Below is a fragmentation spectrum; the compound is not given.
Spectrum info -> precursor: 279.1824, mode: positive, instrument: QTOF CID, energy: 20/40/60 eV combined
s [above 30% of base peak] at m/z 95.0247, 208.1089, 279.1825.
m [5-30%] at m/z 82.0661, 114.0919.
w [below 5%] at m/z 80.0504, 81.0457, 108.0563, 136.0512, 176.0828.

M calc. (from [M+H]+): 279.1824 - 1.0073 = 278.1751 Da
Within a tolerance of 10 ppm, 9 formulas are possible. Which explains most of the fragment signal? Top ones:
C11H23FN4O3 -1.1 ppm, 100%
C14H22N4O2 +3.0 ppm, 100%
C9H23ClN8 +6.1 ppm, 95%
Candidate C14H22N4O2 preferred (+3.0 ppm, RDBE 6); candidates such as C11H23FN4O3 achieve the same coverage only with more heteroatom kinds.
Main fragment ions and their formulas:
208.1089 C10H14N3O2+, loss of pyrrolidine (C4H9N)
114.0919 C6H12NO+, loss of C8H11N3O
108.0563 C5H6N3+, loss of C9H17NO2
95.0247 C4H3N2O+, loss of C10H20N2O
82.0661 C5H8N+, loss of C9H15N3O2
Fragment-to-structure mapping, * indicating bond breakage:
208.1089 *CC1CC(OC)CN1C(=O)c1cn[nH]c1
114.0919 *CC1CC(OC)CN1*
95.0247 *C(=O)c1cn[nH]c1
82.0661 *CN1CCCC1
Final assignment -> 4-[(2S,4S)-4-methoxy-2-[(pyrrolidin-1-yl)methyl]pyrrolidine-1-carbonyl]-1H-pyrazole, C14H22N4O2, COC1CC(CN2CCCC2)N(C(=O)c2cn[nH]c2)C1
Isomers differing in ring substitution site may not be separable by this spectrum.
